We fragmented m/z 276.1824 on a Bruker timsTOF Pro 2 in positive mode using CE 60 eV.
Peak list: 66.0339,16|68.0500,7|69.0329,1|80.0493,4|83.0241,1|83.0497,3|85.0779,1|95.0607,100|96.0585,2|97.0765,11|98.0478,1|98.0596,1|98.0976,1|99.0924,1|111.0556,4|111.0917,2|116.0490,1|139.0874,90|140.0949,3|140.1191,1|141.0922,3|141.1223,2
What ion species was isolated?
[M+H]+
Neutral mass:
275.1746
m/z 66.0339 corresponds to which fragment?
C4H4N+
Which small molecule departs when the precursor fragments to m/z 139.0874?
C7H11N3
Which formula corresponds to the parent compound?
C14H21N5O
2D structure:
C1CC(c2nnc(C)o2)C(C)N(Cc2c[nH]nc2C)C1
